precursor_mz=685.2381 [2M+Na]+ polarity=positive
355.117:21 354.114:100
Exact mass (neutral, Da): 331.1242
Proposed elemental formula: C18H21NO3S
Product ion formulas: 354.114 C18H21NNaO3S+
MS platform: Bruker timsTOF Pro 2
CE: 60 eV
CCS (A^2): 256.2
